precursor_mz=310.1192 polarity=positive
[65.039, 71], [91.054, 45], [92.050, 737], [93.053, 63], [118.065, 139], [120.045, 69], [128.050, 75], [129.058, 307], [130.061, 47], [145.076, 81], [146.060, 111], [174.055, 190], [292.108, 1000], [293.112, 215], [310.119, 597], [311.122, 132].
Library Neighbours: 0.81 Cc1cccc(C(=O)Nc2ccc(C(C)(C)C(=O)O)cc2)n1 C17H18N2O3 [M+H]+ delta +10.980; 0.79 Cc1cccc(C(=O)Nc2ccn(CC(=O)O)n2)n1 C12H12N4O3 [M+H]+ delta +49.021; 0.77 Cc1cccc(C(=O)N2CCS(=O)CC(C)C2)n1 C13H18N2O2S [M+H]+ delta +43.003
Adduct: [M+H]+
Neutral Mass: 309.1113
Formula: C17H15N3O3
Fragments: 292.108 C17H14N3O2+; 129.058 C9H7N+; 92.050 C6H6N+
Neutral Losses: H2O (water) to 292.108
Smiles: OC(=O)Cn1ccc2cc(NC(=O)c3cccc(C)n3)ccc21
Instrument: Bruker timsTOF Pro 2
Collision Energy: stepped 20/40/60 eV
Ccs: 172.3
